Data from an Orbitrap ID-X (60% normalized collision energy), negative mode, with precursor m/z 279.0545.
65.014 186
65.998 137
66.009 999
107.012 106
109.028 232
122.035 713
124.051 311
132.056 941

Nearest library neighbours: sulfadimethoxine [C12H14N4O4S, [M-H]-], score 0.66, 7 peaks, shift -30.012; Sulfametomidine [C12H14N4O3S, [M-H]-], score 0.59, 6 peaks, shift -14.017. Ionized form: [M-H]-. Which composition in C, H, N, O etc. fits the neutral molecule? C11H12N4O3S. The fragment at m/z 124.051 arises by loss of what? C6H5NO2S. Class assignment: Benzene and substituted derivatives / Benzenesulfonamides. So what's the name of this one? sulfamonomethoxine. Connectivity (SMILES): O=S(=O)(Nc1cc(OC)ncn1)c1ccc(N)cc1.
